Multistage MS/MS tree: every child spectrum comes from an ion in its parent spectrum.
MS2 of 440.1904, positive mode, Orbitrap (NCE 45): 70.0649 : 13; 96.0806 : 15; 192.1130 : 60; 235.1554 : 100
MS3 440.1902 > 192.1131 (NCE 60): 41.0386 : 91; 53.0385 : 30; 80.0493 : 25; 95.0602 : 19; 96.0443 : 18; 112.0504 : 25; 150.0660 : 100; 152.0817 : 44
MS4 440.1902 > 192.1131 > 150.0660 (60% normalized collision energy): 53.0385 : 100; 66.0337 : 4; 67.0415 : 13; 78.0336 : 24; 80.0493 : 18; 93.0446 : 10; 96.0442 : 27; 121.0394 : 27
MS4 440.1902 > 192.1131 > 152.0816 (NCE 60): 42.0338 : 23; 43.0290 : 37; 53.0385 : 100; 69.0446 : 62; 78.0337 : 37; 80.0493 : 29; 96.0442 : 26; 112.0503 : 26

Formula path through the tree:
C20H25F3N5O3+ -(C10H11F3N2O2)-> C10H14N3O+ -(C3H6)-> C7H8N3O+
C20H25F3N5O3+ -(C10H11F3N2O2)-> C10H14N3O+ -(C3H4)-> C7H10N3O+
adduct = [M+H]+
formula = C20H24F3N5O3
smiles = Cn1nc(C2CCN(CC(=O)Nc3ccc(OC(F)(F)F)cc3)CC2)n(C2CC2)c1=O
